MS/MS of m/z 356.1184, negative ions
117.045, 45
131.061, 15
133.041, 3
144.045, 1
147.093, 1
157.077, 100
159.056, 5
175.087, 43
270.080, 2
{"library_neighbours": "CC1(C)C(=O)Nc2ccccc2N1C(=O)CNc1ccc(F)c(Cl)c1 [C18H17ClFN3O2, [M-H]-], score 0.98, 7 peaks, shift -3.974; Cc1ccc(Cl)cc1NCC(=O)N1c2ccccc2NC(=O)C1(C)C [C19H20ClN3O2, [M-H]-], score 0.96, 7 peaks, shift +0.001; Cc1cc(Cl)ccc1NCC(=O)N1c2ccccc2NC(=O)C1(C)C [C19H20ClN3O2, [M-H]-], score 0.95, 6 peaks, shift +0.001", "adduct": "[M-H]-", "neutral_mass": "357.1244", "formula": "C19H20ClN3O2", "fragments": "175.087 C10H11N2O-; 159.056 C9H7N2O-; 157.077 C10H9N2-; 131.061 C8H7N2-; 117.045 C7H5N2-", "smiles": "Cc1c(Cl)cccc1NCC(=O)N1c2ccccc2NC(=O)C1(C)C", "instrument": "Bruker timsTOF Pro 2", "collision_energy": "40 eV", "ccs": "188.0"}
